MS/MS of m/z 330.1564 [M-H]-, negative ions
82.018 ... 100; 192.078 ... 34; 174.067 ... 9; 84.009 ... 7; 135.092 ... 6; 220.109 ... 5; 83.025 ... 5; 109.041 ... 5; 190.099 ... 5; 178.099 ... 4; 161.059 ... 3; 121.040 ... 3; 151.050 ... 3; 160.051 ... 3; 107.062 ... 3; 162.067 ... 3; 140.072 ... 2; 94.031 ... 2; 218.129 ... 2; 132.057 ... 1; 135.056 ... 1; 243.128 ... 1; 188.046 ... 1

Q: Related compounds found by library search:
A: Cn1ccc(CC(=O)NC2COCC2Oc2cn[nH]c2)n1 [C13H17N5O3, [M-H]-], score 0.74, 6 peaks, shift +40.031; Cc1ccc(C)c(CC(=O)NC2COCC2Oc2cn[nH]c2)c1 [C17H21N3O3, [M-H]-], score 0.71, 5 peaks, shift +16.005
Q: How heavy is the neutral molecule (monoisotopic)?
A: 331.1644
Q: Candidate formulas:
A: C16H21N5O3 (-2.3 ppm), C13H28ClF2N3S (-7.2 ppm), C12H25N7S2 (+7.2 ppm); 37 CHNOPSFCl formulas within 10 ppm
Q: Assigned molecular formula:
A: C16H21N5O3
Q: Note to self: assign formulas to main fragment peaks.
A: 220.109 C11H14N3O2-, 192.078 C9H10N3O2-, 190.099 C10H12N3O-, 174.067 C9H8N3O-, 135.092 C8H11N2-, 109.041 C5H5N2O-, 84.009 C3H2NO2-, 83.025 C3H3N2O-
Q: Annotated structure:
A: [nH]1cc(OC2COCC2NC(=O)c2cn(CC)nc2C2CC2)cn1
Q: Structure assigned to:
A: 3-cyclopropyl-1-ethyl-N-[(3S,4S)-4-(1H-pyrazol-4-yloxy)oxolan-3-yl]-1H-pyrazole-4-carboxamide
Q: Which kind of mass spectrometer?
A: Bruker timsTOF Pro 2
Q: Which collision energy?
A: 40 eV
Q: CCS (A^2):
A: 181.4
